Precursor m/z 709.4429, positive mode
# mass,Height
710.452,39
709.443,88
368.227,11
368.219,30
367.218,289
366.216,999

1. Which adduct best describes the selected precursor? [2M+Na]+
2. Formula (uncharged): C20H29N3O2
3. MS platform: Bruker timsTOF Pro 2
4. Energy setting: 20 eV
5. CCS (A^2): 272.3
